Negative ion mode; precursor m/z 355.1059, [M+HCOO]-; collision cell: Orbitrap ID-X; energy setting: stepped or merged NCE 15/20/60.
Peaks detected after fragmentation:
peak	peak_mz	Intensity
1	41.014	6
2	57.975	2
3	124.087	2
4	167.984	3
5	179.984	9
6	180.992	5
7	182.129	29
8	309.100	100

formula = C11H17F3N4OS
fragments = 309.100 C11H16F3N4OS-, 179.984 C4HF3N3S-, 167.984 C3HF3N3S-
smiles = CC1(C)CN(CCNc2nc(C(F)(F)F)ns2)CCO1
